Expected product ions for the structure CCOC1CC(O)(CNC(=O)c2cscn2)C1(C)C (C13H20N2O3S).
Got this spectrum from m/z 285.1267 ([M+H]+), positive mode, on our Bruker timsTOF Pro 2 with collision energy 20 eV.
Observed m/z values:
93.070 = 11%; 108.080 = 2%; 109.089 = 3%; 111.081 = 13%; 111.985 = 32%; 129.012 = 14%; 139.112 = 4%; 141.012 = 5%; 167.028 = 23%; 179.028 = 5%; 203.065 = 3%; 221.075 = 100%
CCS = 162.2
